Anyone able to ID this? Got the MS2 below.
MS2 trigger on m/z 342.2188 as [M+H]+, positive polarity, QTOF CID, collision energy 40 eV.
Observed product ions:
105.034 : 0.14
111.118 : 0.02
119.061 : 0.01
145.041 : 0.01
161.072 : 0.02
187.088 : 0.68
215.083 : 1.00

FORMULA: C20H27N3O2
SMILES: CC1CCC(C)(NC(=O)CCCc2nnc(-c3ccccc3)o2)CC1
